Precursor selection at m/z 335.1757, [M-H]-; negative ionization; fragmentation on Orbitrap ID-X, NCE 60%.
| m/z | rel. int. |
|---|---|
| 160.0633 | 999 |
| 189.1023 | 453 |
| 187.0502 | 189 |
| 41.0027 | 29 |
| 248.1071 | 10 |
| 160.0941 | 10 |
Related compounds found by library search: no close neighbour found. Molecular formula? C21H24N2O2. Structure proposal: CCN1C(=O)CCc2cc(NC(=O)CCCc3ccccc3)ccc21.
